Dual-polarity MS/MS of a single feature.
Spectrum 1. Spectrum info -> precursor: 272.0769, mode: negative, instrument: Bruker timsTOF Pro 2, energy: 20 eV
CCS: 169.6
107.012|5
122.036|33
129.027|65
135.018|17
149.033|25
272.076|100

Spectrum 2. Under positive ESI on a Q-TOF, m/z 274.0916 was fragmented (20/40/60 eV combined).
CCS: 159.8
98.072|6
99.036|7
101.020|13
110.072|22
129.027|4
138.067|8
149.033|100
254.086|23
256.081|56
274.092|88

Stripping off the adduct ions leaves 273.0842 from 272.0769 as [M-H]-; 273.0843 from 274.0916 as [M+H]+.
Formula	C10H10F3N5O
Fragments	from the [M+H]+ precursor, 256.081 C10H9F3N5+, 254.086 C10H10F2N5O+, 149.033 C5H4F3N2+, 138.067 C6H8N3O+, 110.072 C5H8N3+
Smiles	Cn1cc(NC(=O)Cn2ccc(C(F)(F)F)n2)cn1
